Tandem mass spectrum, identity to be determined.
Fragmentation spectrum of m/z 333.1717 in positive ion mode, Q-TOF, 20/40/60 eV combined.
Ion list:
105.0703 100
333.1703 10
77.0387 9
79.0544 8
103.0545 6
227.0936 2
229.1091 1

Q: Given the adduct [M+H]+, what is the neutral mass? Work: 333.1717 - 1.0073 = 332.1644 Da.
Candidates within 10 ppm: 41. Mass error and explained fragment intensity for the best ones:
C20H20N4O +2.1 ppm, 100%
C20H28S2 +3.6 ppm, 100%
C15H20F4N4 +6.1 ppm, 100%
C19H24O5 +6.2 ppm, 100%
Candidates C20H20N4O and C20H28S2 share identical fragment coverage; final call C20H20N4O (+2.1 ppm, RDBE 13).
Formulas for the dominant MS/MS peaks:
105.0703 C8H9+, loss of C12H12N4O
103.0545 C8H7+, loss of C12H14N4O
79.0544 C6H7+, loss of C14H14N4O
77.0387 C6H5+, loss of C14H16N4O; phenyl
Pretty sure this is 5-methyl-N-[(2-methylphenyl)methyl]-N-[(pyridin-2-yl)methyl]pyrazine-2-carboxamide, C20H20N4O, SMILES Cc1cnc(C(=O)N(Cc2ccccn2)Cc2ccccc2C)cn1.
